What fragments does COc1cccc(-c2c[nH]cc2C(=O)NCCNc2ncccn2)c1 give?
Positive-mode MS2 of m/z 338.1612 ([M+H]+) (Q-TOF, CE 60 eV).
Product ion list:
large, > 30 %	122.072; 129.058; 145.065; 157.053; 172.076; 185.048; 200.071
medium, 5–30 %	115.055
